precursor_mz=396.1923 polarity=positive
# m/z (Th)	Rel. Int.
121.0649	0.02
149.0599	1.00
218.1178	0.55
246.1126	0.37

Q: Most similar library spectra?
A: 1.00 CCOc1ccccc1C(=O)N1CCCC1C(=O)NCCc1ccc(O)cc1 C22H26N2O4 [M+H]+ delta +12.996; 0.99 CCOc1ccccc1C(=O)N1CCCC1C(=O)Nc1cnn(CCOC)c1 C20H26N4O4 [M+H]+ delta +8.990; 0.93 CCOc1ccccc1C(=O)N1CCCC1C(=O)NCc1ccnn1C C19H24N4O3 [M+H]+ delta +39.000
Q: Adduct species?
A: [M+H]+
Q: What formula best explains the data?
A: C22H25N3O4
Q: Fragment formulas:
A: 246.1126 C14H16NO3+, 218.1178 C13H16NO2+, 149.0599 C9H9O2+
Q: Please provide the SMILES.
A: CCOc1ccccc1C(=O)N1CCCC1C(=O)Nc1cccc(C(=O)NC)c1
Q: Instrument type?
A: Orbitrap ID-X
Q: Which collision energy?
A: NCE 20%
